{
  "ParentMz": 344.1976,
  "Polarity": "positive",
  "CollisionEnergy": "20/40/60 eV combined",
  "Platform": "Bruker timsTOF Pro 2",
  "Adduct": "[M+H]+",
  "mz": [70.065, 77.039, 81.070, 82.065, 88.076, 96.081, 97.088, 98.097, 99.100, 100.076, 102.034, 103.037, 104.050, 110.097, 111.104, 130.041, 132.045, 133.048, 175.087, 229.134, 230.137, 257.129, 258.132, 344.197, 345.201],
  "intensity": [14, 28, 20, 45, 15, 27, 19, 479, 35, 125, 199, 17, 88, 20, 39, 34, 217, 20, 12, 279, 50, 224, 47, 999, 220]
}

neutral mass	343.1896
formula	C19H25N3O3
fragments	257.129 C15H17N2O2+, 229.134 C14H17N2O+, 132.045 C8H6NO+, 102.034 C7H4N+, 98.097 C6H12N+
groups	amide; tertiary amine; nitrile; benzene ring; piperidine; morpholine
smiles	N#Cc1cccc(OCC(=O)N2CCC(CN3CCOCC3)CC2)c1
